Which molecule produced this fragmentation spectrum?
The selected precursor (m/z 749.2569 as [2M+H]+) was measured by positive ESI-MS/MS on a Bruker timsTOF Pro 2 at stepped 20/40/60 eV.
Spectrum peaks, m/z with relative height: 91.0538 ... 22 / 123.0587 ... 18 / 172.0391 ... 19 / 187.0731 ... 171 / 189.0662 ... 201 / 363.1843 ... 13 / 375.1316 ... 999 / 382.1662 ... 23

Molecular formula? C20H17F3N2O2. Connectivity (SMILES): Cc1ccc(C(CC(F)(F)F)NC(=O)c2c[nH]c(=O)c3ccccc23)cc1.
